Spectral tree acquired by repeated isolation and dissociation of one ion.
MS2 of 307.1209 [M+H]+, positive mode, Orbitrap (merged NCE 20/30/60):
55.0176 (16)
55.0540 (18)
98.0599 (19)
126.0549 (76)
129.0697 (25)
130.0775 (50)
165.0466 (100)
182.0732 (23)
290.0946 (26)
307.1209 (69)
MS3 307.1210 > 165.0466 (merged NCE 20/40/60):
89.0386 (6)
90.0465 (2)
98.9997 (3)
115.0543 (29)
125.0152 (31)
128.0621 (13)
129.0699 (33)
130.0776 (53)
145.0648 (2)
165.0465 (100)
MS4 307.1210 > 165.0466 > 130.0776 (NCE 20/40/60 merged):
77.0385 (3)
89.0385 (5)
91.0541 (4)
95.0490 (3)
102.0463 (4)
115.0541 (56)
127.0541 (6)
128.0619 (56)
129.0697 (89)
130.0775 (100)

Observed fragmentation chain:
C16H20ClN2O2+ -(C6H10N2O2)-> C10H10Cl+ -(Cl)-> C10H10+
{"formula": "C16H19ClN2O2", "smiles": "N1CCC(C(=O)N2CCCC2c2ccc(Cl)cc2)CC1=O"}
